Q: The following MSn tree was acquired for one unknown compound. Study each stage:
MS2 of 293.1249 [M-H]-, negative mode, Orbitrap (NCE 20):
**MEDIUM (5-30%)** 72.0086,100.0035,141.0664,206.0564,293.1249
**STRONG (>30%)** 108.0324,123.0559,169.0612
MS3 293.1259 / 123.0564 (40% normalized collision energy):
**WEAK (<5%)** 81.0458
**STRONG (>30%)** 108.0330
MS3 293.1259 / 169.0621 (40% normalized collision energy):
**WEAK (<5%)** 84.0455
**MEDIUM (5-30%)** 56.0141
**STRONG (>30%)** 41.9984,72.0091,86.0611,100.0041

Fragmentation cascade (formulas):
C13H17N4O4-, minus C7H10N2O3 gives C6H7N2O-
C13H17N4O4-, minus C6H8N2O gives C7H9N2O3-
- Which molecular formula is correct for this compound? C13H18N4O4
- Elucidated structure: C(=O)(NCC(=O)N1CCOCC1)Nc1ccc(OC)nc1
